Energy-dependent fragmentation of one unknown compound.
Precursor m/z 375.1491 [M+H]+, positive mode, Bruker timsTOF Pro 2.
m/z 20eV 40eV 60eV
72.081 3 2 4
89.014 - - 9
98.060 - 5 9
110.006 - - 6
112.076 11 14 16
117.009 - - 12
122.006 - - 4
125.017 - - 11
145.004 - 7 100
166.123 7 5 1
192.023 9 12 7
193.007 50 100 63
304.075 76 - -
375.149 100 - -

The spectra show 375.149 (C18H23N4O3S+) as the strongest signal at low energy, with 145.004 (C7HN2O2+) taking its place at high energy.
Q: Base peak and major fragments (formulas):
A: 304.075 C14H14N3O3S+, 193.007 C8H5N2O2S+, 192.023 C8H6N3OS+, 145.004 C7HN2O2+, 125.017 C5H5N2S+, 117.009 C6HN2O+, 112.076 C6H10NO+
Q: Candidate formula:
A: C18H22N4O3S
Q: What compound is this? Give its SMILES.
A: CSc1[nH]c(=O)c(C(=O)NC2CCC(C(=O)N3CCCC3)C2)cc1C#N
